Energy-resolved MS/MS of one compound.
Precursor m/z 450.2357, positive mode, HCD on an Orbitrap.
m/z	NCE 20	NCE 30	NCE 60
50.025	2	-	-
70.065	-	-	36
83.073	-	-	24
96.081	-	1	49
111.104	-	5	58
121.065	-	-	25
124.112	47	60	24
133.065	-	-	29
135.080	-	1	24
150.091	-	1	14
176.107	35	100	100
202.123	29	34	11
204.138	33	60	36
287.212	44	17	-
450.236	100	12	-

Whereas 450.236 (C24H31F3N3O2+) is the most intense fragment under gentle conditions, 176.107 (C11H14NO+) prevails under harsh ones.
Q: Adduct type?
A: [M+H]+
Q: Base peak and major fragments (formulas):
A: 287.212 C18H27N2O+, 204.138 C13H18NO+, 202.123 C13H16NO+, 176.107 C11H14NO+, 150.091 C9H12NO+, 135.080 C9H11O+, 133.065 C9H9O+, 124.112 C8H14N+
Q: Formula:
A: C24H30F3N3O2
Q: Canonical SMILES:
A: FC(F)(F)c1ccc(OC2CCN(C3CCN(CCOc4ccccc4)CC3)CC2)nc1
